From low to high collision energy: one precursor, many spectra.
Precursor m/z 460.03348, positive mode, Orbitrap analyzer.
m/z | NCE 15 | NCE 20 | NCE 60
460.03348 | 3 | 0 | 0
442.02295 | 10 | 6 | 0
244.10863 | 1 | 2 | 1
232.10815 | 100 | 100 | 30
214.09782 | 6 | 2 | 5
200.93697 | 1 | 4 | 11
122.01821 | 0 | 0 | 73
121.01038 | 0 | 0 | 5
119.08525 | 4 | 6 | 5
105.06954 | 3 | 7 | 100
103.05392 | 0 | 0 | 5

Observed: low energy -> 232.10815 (C12H14N3O2+) base peak; high energy -> 105.06954 (C8H9+) base peak.
Adduct	[M+H]+
Fragments	232.10815 C12H14N3O2+; 200.93697 C7H6BrS+; 122.01821 C7H6S+; 105.06954 C8H9+
Formula	C20H18BrN3O3S
Smiles	O=C(CSc1ccc(Br)cc1)Nc1cn(CCc2ccccc2)nc1C(=O)O
